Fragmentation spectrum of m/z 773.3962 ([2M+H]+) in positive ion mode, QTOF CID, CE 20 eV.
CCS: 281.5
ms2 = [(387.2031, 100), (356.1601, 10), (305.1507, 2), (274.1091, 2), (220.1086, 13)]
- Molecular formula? C20H26N4O4
- Assign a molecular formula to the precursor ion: C40H53N8O8+
- How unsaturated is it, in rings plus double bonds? 10
- Structure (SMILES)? c1c(C2C(C(=O)Nc3ccc(OCC)c(OC)c3)CCC(=O)N2C)cnn1C
- What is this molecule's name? N-(4-ethoxy-3-methoxyphenyl)-1-methyl-2-(1-methyl-1H-pyrazol-4-yl)-6-oxopiperidine-3-carboxamide
